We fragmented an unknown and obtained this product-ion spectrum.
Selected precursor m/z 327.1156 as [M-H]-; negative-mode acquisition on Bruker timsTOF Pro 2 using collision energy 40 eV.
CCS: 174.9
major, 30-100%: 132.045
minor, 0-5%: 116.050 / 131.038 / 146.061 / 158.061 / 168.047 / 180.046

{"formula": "C18H17FN2O3", "smiles": "COc1cc(C(=O)NCCN2C(=O)Cc3ccccc32)ccc1F"}
